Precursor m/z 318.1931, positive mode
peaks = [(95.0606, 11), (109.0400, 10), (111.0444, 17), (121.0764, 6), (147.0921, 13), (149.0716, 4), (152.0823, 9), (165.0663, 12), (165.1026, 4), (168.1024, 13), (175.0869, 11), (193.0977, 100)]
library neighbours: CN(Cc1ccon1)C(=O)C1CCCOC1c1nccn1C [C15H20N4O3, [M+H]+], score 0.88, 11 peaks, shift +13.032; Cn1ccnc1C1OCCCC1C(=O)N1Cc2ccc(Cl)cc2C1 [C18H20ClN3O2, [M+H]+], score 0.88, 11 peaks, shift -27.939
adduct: [M+H]+
formula: C16H23N5O2
fragments: 193.0977 C10H13N2O2+; 175.0869 C10H11N2O+; 168.1024 C9H14NO2+; 165.0663 C8H9N2O2+; 147.0921 C9H11N2+; 111.0444 C6H7O2+; 109.0400 C5H5N2O+; 95.0606 C5H7N2+
rdbe: 8
name: (2R,3R)-N-methyl-2-(1-methyl-1H-imidazol-2-yl)-N-[2-(1H-pyrazol-1-yl)ethyl]oxane-3-carboxamide
smiles: CN(CCn1cccn1)C(=O)C1CCCOC1c1nccn1C
instrument: Bruker timsTOF Pro 2
collision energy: 40 eV
ccs: 167.4
